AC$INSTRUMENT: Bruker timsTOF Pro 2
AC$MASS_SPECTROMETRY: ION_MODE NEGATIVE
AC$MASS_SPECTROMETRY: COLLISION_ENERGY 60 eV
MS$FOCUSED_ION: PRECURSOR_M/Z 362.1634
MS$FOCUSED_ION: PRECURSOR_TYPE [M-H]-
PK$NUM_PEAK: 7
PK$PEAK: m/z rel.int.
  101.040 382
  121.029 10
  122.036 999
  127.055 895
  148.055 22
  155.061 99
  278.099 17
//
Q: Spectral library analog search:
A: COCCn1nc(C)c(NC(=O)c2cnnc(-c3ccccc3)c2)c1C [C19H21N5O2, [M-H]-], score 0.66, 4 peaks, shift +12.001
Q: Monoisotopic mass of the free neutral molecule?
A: 363.1695
Q: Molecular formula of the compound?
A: C20H21N5O2
Q: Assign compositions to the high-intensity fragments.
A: 155.061 C10H7N2-; 122.036 C5H4N3O-
Q: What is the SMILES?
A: Cc1c(NC(=O)c2cnnc(-c3ccccc3)c2)cnn1C1CCOCC1
